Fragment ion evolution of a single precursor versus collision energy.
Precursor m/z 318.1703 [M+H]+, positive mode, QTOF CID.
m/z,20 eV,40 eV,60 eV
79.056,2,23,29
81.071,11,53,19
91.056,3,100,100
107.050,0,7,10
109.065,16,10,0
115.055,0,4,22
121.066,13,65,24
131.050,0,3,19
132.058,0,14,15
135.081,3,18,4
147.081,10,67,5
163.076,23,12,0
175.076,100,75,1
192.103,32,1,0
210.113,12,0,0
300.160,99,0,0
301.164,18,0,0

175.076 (C11H11O2+) rules the low-energy spectrum, and 91.056 (C7H7+) rules the high-energy one.
Which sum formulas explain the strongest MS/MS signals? 300.160 C18H22NO3+; 210.113 C11H16NO3+; 192.103 C11H14NO2+; 175.076 C11H11O2+; 163.076 C10H11O2+; 147.081 C10H11O+; 135.081 C9H11O+; 132.058 C9H8O+. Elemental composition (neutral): C18H23NO4. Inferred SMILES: COc1ccccc1CC(CNC(=O)C1CC1C1CC1)C(=O)O.
